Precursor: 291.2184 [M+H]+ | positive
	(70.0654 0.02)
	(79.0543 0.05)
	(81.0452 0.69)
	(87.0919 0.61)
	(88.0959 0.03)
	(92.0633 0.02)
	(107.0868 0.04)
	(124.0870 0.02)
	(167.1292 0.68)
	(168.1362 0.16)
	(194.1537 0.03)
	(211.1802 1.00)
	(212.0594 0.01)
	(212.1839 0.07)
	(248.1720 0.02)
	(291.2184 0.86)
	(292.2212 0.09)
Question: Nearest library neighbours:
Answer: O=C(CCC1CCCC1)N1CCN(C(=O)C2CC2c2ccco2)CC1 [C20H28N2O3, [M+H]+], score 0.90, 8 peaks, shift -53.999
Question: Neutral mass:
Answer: 290.2107
Question: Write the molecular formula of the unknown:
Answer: C16H26N4O
Question: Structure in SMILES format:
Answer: [nH]1cnc(CN2CCN(C(=O)CCC3CCCC3)CC2)c1
Question: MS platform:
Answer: Bruker timsTOF Pro 2
Question: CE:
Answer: 20/40/60 eV combined
Question: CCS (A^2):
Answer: 181.9
